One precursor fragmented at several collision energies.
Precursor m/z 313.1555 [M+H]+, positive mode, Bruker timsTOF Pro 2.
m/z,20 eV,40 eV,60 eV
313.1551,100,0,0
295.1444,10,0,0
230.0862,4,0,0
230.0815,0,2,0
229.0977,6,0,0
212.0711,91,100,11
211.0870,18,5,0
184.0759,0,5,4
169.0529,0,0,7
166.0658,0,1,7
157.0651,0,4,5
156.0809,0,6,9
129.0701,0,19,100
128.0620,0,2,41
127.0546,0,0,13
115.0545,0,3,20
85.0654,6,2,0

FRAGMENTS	212.0711 C13H10NO2+; 211.0870 C13H11N2O+
FORMULA	C18H20N2O3
SMILES	Cc1[nH]c(=O)c(C(=O)NCC2CCCO2)cc1-c1ccccc1
